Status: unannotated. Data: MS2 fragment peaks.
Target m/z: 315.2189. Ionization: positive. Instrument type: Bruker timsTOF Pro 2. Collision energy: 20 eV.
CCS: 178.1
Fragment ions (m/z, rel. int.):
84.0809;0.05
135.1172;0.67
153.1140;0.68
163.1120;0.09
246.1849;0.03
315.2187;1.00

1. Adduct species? [M+H]+
2. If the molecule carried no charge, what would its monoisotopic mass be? 314.2107
3. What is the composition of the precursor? C18H27N4O+
4. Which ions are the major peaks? 163.1120 C11H15O+, 153.1140 C7H13N4+, 135.1172 C10H15+, 84.0809 C5H10N+
5. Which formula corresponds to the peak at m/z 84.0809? C5H10N+
6. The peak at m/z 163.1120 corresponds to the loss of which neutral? C7H12N4
7. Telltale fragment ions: 84.0809 = tetrahydropyridinium (piperidine type)
8. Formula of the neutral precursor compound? C18H26N4O
9. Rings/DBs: 8
10. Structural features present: amide, piperidine
11. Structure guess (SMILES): O=C(C1C2CC3CC(C2)CC1C3)N1CCC(n2cncn2)CC1
